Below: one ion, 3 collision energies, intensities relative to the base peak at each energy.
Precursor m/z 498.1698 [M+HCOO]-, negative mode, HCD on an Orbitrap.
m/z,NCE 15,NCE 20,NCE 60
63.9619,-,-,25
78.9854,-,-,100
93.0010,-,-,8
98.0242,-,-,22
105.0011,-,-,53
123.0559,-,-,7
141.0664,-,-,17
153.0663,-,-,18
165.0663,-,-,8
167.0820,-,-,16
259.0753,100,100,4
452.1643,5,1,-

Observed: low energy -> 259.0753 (C10H15N2O4S-) base peak; high energy -> 78.9854 (CH3O2S-) base peak.
- What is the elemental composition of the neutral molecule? C24H27N3O4S
- SMILES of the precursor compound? O=C(NCCN1CCS(=O)(=O)CC1)C1CC(=O)N(c2ccc3c(c2)Cc2ccccc2-3)C1
